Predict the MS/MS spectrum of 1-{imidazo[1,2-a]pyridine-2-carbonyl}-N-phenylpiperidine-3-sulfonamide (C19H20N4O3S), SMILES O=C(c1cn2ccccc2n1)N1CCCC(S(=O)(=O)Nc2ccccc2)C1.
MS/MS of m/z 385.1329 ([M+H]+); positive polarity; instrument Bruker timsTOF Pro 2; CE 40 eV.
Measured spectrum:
228.114 (10), 145.040 (100), 132.069 (10), 117.046 (6)
CCS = 187.7
